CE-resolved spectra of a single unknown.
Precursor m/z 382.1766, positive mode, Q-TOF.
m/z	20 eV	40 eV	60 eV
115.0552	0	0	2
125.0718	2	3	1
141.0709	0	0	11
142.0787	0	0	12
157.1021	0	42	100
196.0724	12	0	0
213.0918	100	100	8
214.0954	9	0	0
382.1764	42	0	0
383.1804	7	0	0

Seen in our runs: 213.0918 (C14H13O2+) tops the low-energy scan, 157.1021 (C12H13+) tops the high-energy scan.
Which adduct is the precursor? [M+H]+
Which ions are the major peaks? 213.0918 C14H13O2+; 196.0724 C8H10N3O3+; 157.1021 C12H13+; 142.0787 C11H10+; 141.0709 C11H9+
Q: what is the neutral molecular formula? C21H23N3O4
Output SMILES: CC(C)c1cccc(-c2ccc(C(=O)N3CCCC4(C3)NC(=O)NC4=O)o2)c1
